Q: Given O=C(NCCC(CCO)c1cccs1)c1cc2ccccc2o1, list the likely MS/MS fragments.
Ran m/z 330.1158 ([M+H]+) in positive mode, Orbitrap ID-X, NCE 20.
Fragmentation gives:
strong (>30%): 145.0283 [C9H5O2+] 151.0575 [C9H11S+] 330.1161 [C18H20NO3S+]
medium (5-30%): 123.0262 [C7H7S+] 149.0233 162.0549 [C9H8NO2+] 174.0551 [C10H8NO2+] 228.1022 [C14H14NO2+] 312.1059 [C18H18NO2S+]
